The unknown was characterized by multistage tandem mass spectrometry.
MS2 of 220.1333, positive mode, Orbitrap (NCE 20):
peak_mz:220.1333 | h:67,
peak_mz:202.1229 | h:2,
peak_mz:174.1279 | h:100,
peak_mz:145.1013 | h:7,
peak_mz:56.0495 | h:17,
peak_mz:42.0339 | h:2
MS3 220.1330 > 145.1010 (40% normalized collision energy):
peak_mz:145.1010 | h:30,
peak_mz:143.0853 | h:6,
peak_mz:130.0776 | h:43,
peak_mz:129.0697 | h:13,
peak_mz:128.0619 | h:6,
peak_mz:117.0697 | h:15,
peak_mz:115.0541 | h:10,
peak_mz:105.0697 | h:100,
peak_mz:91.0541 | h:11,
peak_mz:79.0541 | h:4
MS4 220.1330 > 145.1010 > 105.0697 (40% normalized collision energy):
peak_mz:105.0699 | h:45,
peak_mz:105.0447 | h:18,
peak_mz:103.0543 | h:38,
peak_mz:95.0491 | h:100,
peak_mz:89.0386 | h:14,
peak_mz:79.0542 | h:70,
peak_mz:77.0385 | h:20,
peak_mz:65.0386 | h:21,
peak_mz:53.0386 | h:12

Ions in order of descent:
C13H18NO2+ -(C2H5NO2)-> C11H13+ -(C3H4)-> C8H9+
Q: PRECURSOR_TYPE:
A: [M+H]+
Q: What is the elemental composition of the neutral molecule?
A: C13H17NO2
Q: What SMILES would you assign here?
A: Cc1ccc(C2(C(=O)O)CCNCC2)cc1
Q: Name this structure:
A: 4-(4-methylphenyl)piperidine-4-carboxylic acid
